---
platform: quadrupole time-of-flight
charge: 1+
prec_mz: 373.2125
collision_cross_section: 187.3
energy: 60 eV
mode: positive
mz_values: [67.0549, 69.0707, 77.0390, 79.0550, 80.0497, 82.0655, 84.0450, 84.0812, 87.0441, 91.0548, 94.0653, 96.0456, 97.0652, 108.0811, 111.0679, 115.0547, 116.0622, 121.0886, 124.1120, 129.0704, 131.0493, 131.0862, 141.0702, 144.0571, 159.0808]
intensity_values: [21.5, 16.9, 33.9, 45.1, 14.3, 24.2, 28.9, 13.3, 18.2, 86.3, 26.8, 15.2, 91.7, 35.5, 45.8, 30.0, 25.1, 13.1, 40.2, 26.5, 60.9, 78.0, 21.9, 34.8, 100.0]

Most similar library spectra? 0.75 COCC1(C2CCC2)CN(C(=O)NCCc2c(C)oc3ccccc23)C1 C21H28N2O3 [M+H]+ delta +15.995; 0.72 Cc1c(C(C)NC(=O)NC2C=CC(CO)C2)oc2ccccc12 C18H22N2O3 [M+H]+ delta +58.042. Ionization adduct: [M+H]+. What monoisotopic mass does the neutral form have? 372.2049. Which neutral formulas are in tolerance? C13H30ClFN6O3 (+0.1 ppm), C21H28N2O4 (+0.8 ppm), C11H26F2N8O4 (+1.9 ppm), C11H30Cl2N10 (+5.4 ppm), C18H29F5O2 (-9.5 ppm); 55 CHNOPSFCl formulas within 10 ppm. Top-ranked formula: C21H28N2O4. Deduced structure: Cc1oc2ccccc2c1CCNC(=O)N1CC(C)OC2(CCOCC2)C1. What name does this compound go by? 2-methyl-N-[2-(2-methyl-1-benzofuran-3-yl)ethyl]-1,9-dioxa-4-azaspiro[5.5]undecane-4-carboxamide.
